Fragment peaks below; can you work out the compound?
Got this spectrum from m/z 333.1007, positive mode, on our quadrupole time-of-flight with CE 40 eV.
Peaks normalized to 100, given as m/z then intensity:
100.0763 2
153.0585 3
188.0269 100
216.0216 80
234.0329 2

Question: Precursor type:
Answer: [M+H]+
Question: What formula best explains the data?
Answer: C17H17ClN2O3
Question: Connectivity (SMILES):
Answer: O=C(c1cc(-c2ccccn2)ccc1Cl)N1CC(O)CC1CO
